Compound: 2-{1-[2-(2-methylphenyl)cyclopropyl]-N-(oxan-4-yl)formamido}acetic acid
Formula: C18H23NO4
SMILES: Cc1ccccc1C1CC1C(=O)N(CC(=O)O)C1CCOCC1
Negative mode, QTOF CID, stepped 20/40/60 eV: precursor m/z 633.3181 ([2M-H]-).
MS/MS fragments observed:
**HIGH (over 30%)** 316.1561 [C18H22NO4-]
**MID (5 to 30%)** 272.1649 [C17H22NO2-],157.0657 [C11H9O-]
**LOW (up to 5%)** 188.1076 [C12H14NO-],159.0813 [C11H11O-]
